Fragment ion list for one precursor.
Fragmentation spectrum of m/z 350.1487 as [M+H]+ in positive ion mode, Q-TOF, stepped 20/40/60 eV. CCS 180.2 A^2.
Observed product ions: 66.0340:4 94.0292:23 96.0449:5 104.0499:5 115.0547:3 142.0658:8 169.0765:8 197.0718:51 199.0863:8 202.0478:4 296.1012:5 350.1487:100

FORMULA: C18H18F3N3O
SMILES: c1cccc(-c2ncc(C(=O)N(CC(F)(F)F)C3CCC3)c(C)n2)c1
